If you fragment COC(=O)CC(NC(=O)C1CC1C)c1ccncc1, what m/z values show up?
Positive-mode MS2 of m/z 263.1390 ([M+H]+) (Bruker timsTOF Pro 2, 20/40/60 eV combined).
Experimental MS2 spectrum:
big peaks at m/z 107.0607,121.0765,180.0895,203.1181,263.1395.
mid-size peaks at m/z 80.0493,94.0652,164.0708.
CCS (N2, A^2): 167.2
